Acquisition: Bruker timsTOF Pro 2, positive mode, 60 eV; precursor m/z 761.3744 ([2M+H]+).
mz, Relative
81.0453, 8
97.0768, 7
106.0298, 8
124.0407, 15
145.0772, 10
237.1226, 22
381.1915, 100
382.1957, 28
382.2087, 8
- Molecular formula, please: C21H24N4O3
- Exercise: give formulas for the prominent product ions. 381.1915 C21H25N4O3+, 237.1226 C12H17N2O3+, 124.0407 C6H6NO2+
- Resolved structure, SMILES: O=C(CCc1ccon1)NC1CC(Cn2ccnc2-c2ccccc2)CC1O
